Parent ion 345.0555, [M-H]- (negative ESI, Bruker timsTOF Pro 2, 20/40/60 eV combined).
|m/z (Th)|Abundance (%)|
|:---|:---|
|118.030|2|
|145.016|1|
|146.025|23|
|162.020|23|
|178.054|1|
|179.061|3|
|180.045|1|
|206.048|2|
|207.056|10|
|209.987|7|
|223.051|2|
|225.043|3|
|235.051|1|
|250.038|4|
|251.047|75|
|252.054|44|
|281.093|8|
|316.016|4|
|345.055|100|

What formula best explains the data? C16H14N2O5S. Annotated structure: CCOc1ccccc1NS(=O)(=O)c1ccc2c(c1)C(=O)NC2=O.
